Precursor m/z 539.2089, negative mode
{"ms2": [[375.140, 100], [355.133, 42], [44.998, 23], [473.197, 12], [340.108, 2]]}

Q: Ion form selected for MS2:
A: [M+HCOO]-
Q: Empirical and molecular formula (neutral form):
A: C26H32F2O7
Q: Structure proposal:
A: CC12C=CC(=O)C=C1C(F)CC1C3CC4OC(C)(C)OC4(C(=O)COC(C)=O)C3(C)CC(O)C12F
Q: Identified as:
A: fluocinonide
Q: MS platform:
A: Orbitrap ID-X
Q: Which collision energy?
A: NCE 30
